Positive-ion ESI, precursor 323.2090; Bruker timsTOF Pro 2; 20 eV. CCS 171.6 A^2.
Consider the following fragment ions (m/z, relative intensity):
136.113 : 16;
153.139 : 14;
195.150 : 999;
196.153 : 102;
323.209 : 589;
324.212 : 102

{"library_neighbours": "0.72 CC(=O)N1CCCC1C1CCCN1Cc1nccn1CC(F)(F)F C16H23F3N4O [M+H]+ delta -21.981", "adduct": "[M+H]+", "formula": "C16H26N4O3", "groups": "amide; methoxy; tertiary amine; pyrrolidine", "smiles": "COCCc1noc(CN2CCCC2C2CCCN2C(C)=O)n1"}
